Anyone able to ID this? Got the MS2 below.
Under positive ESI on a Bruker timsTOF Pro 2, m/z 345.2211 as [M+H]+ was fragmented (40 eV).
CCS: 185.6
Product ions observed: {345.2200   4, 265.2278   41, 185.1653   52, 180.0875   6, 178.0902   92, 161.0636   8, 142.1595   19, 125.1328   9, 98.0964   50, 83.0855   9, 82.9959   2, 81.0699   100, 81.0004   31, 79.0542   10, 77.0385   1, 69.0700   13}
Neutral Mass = 344.2134
Precursor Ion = C17H33N2O3S+
Formula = C17H32N2O3S
Smiles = C(NC(=O)NC1CCCC(S(C)(=O)=O)C1)C1CCCC(C)(C)C1
